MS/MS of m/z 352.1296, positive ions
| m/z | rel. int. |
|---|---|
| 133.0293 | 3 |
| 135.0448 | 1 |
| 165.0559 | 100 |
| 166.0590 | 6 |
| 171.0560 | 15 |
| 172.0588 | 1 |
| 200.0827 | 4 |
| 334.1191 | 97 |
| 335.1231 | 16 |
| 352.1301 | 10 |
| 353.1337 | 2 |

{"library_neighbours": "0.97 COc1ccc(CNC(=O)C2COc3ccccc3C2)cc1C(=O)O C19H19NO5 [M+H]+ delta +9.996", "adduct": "[M+H]+", "formula": "C19H17N3O4", "smiles": "COc1ccc(CNC(=O)c2ccc(-n3cccn3)cc2)cc1C(=O)O", "instrument": "Bruker timsTOF Pro 2", "collision_energy": "20 eV", "ccs": "175.7"}
